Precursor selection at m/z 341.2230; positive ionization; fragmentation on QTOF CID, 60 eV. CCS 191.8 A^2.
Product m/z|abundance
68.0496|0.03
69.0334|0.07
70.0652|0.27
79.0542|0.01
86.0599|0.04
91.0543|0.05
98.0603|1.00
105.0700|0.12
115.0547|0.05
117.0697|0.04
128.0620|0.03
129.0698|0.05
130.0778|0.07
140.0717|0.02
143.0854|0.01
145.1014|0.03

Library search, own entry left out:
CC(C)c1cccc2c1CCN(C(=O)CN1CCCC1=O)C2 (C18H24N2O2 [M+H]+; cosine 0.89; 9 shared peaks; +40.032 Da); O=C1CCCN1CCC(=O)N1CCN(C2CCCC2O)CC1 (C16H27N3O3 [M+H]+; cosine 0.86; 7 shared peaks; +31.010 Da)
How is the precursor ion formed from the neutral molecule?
[M+H]+
Formulas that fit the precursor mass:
C21H28N2O2 (+1.9 ppm), C18H32ClF3 (+3.7 ppm), C15H30F2N2O4 (-4.8 ppm), C16H28F4N2O (+5.7 ppm); 30 CHNOPSFCl formulas within 10 ppm
Which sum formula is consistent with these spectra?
C21H28N2O2
MS2 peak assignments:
130.0778 C10H10+, 105.0700 C8H9+, 98.0603 C5H8NO+, 70.0652 C4H8N+, 69.0334 C4H5O+
Candidate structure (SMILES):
Cc1ccccc1C1CC(N(C(=O)CCN2CCCC2=O)C2CC2)C1
